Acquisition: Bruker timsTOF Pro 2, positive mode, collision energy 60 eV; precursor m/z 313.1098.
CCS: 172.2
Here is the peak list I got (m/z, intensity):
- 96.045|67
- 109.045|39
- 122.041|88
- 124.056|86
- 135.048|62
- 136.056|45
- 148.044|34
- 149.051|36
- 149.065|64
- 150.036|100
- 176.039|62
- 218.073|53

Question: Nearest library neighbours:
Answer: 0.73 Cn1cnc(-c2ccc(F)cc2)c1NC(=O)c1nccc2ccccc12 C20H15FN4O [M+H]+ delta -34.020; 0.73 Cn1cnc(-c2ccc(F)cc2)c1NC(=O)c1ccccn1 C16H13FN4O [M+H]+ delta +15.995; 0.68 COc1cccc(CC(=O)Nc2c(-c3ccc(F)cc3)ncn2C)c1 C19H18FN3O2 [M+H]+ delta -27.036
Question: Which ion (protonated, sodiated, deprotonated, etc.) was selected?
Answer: [M+H]+
Question: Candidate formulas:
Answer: C8H15ClF2N8O (-0.1 ppm), C16H13FN4O2 (+0.9 ppm), C11H16F4N4S (-2.1 ppm), C11H19F2N2O4P (-8.1 ppm); 49 CHNOPSFCl formulas within 10 ppm
Question: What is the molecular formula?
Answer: C16H13FN4O2
Question: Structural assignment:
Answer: Cn1cnc(-c2ccc(F)cc2)c1NC(=O)c1ncccc1O
